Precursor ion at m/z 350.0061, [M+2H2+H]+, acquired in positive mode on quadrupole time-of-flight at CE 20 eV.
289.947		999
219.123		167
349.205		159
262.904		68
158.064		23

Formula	C12H12BrNO4S
Smiles	OC(=O)c1ccc(Br)cc1S(=O)(=O)NC1C=CCC1
